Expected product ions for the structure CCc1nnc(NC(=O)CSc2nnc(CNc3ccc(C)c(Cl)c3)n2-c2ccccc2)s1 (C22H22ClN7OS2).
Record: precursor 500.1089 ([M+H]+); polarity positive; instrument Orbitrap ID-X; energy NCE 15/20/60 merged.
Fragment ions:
55.029 32
131.060 23
154.042 550 C8H9ClN+
190.043 227 C9H8N3S+
202.043 32 C10H8N3S+
218.038 238 C10H8N3OS+
371.072 999 C18H16ClN4OS+
500.108 54 C22H23ClN7OS2+
